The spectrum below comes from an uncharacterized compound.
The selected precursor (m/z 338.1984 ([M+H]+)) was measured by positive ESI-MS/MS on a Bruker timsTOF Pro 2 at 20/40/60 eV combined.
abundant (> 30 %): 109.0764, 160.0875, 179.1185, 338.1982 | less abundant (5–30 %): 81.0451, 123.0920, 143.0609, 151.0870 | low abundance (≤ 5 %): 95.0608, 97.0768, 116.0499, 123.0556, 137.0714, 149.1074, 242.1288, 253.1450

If [M+H]+ is correct, the neutral compound is 338.1984 - 1.0073 = 337.1911 Da.
Searched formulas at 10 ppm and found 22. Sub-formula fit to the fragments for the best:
C16H24FN5O2 -0.8 ppm, 97%
C17H28N3O2P -2.3 ppm, 97%
C19H23N5O +2.6 ppm, 100%
C18H28ClN3O -2.9 ppm, 94%
C16H27N5OS -7.4 ppm, 97%
Top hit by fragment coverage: C19H23N5O [+2.6 ppm, RDBE 11]
Assigned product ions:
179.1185 C10H15N2O+, loss of C9H9N3
160.0875 C9H10N3+, loss of C10H14N2O
151.0870 C8H11N2O+, loss of C11H13N3
109.0764 C6H9N2+, loss of C13H15N3O
81.0451 C4H5N2+, loss of C15H19N3O
Bond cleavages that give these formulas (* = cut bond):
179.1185 *C1CCCOC1c1cnn(CC)c1
160.0875 *Nc1ncnc2c(C)cccc12
109.0764 *C(*)c1cnn(CC)c1
81.0451 *Cn1cc(*)cn1
Verdict: c1nc(NC2CCCOC2c2cnn(CC)c2)c2cccc(C)c2n1 (formula C19H23N5O).
